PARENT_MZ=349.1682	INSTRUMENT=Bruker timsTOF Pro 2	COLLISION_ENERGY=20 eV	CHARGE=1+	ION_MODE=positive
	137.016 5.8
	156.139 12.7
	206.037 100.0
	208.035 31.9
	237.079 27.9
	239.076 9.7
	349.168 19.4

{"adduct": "[M+H]+", "formula": "C19H25ClN2O2", "smiles": "C1CC(C)CC1(CO)N(C)Cc1nc(C)c(-c2ccc(Cl)cc2)o1"}
